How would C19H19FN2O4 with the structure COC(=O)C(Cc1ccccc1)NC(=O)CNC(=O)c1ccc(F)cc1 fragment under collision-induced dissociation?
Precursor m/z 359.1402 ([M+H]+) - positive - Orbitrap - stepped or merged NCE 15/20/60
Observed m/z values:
strong (>30%): 120.080 [C8H10N+] 123.024 [C7H4FO+] 180.102 [C10H14NO2+]
medium (5-30%): 180.046 [C9H7FNO2+]
weak (<5%): 103.054 [C8H7+] 121.064 [C8H9O+] 152.050 [C8H7FNO+] 163.075 [C10H11O2+]
